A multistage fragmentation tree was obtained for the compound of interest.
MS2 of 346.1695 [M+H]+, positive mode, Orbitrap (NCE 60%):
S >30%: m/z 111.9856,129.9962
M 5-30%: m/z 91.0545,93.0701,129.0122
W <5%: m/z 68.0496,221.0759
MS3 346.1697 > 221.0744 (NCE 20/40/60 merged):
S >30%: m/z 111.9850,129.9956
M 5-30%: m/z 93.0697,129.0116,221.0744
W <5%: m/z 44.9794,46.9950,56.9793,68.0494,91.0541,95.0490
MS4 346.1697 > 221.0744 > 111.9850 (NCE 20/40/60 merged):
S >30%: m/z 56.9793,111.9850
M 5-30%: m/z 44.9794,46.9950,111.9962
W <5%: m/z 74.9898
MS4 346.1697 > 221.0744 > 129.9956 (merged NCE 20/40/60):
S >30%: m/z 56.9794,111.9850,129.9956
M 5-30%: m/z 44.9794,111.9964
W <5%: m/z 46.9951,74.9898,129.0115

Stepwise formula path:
C17H24N5OS+ -(C6H11N3)-> C11H13N2OS+ -(C7H11N)-> C4H2NOS+
FORMULA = C17H23N5OS
SMILES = CC(C)(C)c1cn(C2CC3CCC(C2)N3C(=O)c2cscn2)nn1
